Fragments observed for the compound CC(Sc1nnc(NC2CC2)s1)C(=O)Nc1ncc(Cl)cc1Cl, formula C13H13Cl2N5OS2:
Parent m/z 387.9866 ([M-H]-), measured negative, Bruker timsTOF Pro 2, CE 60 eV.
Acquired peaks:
peak_list <- data.frame(m_z = c(81.0450, 89.9479, 113.0166, 124.9916, 160.9652, 168.9641, 172.0041, 177.9291, 185.9645),
  rel_int = c(22, 100, 10, 10, 5, 4, 3, 4, 30))
